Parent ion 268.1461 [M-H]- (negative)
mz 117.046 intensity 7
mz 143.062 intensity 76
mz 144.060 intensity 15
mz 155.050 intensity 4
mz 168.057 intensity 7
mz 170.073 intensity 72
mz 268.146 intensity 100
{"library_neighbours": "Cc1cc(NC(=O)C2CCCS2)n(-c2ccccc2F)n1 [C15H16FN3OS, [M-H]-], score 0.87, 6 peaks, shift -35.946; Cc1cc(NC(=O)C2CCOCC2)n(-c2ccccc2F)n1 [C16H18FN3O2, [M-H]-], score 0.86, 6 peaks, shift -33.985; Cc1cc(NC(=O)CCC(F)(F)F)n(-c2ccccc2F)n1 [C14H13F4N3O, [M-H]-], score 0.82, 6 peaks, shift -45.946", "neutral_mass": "269.1528", "candidate_formulas": "C16H19N3O (+2.1 ppm), C13H20FN3O2 (-2.1 ppm), C11H19F4N3 (+6.9 ppm), C11H25FNO3P (-8.3 ppm), C12H25ClFNO2 (-8.9 ppm); 11 CHNOPSFCl formulas within 10 ppm", "formula": "C16H19N3O", "fragments": "170.073 C10H8N3-, 168.057 C10H6N3-, 143.062 C9H7N2-", "smiles": "c1ccc2c(NC3CC4(CCOCC4)C3)ncnc2c1", "instrument": "Bruker timsTOF Pro 2", "collision_energy": "stepped 20/40/60 eV", "ccs": "168.9"}
